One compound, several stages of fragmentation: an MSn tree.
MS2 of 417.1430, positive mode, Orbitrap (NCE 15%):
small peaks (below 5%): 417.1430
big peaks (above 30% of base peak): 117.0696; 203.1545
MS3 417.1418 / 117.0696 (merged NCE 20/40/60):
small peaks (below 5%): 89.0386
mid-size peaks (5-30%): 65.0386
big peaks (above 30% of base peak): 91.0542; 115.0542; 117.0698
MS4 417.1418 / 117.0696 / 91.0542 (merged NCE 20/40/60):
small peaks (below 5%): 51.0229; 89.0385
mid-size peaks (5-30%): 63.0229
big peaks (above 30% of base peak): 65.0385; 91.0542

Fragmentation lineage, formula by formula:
C20H25N4O2S2+, minus C11H16N4O2S2 gives C9H9+, minus C2H2 gives C7H7+
ADDUCT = [M+H]+
FORMULA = C20H24N4O2S2
SMILES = NS(=O)(=O)c1ccc(NC(=S)N2CCN(CC=Cc3ccccc3)CC2)cc1
